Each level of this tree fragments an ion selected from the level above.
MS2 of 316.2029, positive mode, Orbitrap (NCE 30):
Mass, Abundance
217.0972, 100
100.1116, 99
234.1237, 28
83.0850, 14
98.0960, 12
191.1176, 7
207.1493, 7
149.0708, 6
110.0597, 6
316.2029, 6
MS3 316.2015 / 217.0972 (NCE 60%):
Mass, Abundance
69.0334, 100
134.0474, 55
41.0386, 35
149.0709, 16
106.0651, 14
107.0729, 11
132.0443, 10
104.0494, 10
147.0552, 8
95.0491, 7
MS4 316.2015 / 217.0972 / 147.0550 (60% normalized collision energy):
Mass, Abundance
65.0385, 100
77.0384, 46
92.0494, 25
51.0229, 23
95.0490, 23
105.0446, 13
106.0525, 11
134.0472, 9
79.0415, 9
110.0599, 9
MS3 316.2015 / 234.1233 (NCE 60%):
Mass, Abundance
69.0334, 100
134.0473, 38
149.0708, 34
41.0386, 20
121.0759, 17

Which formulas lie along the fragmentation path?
C18H26N3O2+, minus C6H13N gives C12H13N2O2+, minus C4H6O gives C8H7N2O+
C18H26N3O2+, minus C6H10 gives C12H16N3O2+
Question: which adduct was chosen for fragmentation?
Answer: [M+H]+
Question: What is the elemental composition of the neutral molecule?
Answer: C18H25N3O2
Question: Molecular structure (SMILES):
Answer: Cc1ccc(NC(=O)NC2CCCCC2)cc1NC(=O)C1CC1
Question: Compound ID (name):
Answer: N-(5-{[(cyclohexylamino)carbonyl]amino}-2-methylphenyl)cyclopropanecarboxamide
